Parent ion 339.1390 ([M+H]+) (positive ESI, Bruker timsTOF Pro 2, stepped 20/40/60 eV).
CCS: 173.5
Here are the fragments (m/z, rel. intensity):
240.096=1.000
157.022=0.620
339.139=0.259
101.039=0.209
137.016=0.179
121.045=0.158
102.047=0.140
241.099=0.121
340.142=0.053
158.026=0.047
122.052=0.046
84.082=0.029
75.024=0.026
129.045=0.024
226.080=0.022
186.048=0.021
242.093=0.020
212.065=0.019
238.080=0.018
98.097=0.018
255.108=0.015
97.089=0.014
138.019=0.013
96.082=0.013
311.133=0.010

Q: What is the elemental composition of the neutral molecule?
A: C16H20ClFN4O
Q: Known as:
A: (1-{1-[2-(2-chloro-6-fluorophenyl)ethyl]piperidin-3-yl}-1H-1,2,3-triazol-4-yl)methanol
Q: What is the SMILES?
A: OCc1cn(C2CCCN(CCc3c(F)cccc3Cl)C2)nn1
